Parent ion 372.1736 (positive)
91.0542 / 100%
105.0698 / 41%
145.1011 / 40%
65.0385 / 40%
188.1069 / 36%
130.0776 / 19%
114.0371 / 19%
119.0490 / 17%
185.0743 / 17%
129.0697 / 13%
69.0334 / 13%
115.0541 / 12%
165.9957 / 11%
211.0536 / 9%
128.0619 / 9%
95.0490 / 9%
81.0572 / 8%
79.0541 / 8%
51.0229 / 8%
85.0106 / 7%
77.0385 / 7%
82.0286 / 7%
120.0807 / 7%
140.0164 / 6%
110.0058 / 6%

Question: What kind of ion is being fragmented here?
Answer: [M+H]+
Question: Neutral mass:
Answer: 371.1667
Question: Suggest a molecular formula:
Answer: C20H25N3O2S
Question: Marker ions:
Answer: 91.0542 = benzyl/tropylium
Question: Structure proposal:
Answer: CCNC(=O)c1cc(NC(=O)N2CCCC2c2cccc(C)c2)c(C)s1
Question: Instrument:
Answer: Orbitrap ID-X, MSn scans merged into one pseudo-MS2
Question: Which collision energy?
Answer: NCE 20/30/40/60 merged
